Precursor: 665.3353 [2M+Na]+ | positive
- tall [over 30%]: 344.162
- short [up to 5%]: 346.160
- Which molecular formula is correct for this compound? C21H23NO2
- Note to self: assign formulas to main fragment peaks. 344.162 C21H23NNaO2+
- Instrument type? Bruker timsTOF Pro 2
- Which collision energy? 60 eV
- CCS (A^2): 259.7
